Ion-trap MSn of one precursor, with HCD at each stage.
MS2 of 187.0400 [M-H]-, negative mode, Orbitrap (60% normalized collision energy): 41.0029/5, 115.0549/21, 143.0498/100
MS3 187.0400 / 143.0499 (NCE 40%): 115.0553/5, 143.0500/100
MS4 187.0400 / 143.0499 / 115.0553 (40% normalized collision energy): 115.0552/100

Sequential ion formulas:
C11H7O3-, minus CO2 gives C10H7O-, minus CO gives C9H7-
{"formula": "C11H8O3", "class": "Naphthalenecarboxylic acids and derivatives", "smiles": "O=C(O)c1ccc2ccccc2c1O", "name": "1-Hydroxy-2-naphthoic acid"}
